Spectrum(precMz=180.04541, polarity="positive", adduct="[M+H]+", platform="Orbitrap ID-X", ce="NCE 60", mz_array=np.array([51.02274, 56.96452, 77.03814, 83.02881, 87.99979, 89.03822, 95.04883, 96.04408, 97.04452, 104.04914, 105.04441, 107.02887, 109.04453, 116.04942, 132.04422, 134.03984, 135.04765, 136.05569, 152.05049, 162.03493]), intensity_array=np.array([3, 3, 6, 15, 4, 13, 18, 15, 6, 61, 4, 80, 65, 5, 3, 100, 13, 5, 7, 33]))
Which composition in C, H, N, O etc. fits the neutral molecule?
C9H6FNO2
Best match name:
4-FLUORO-1H-INDOLE-3-CARBOXYLIC ACID
Report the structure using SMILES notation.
O=C(O)c1c[nH]c2cccc(F)c12
